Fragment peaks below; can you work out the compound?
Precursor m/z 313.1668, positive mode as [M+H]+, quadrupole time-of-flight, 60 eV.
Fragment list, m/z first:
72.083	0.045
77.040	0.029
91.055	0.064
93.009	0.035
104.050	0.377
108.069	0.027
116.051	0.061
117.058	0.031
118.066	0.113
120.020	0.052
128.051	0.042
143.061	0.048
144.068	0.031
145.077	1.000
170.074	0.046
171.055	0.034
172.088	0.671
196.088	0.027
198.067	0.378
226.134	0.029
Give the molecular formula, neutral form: C17H20N4O2
Propose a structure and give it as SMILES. CCCC(NC(C)=O)C(=O)Nc1cnc(-c2ccccc2)nc1
So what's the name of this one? 2-acetamido-N-(2-phenylpyrimidin-5-yl)pentanamide
